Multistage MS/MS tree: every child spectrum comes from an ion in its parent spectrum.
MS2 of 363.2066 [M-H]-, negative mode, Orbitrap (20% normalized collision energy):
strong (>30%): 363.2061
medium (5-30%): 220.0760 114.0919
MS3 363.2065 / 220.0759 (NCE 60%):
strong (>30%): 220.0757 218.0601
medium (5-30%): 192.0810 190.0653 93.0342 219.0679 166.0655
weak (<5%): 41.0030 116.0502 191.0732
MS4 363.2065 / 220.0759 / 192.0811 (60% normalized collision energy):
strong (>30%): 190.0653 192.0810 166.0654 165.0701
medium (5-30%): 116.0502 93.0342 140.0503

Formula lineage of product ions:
C23H27N2O2-, minus C8H17NO gives C15H10NO-, minus CO gives C14H10N-
formula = C23H28N2O2
smiles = CCC(CC)C(=O)NCC(c1ccc(OC)cc1)c1c[nH]c2ccccc12
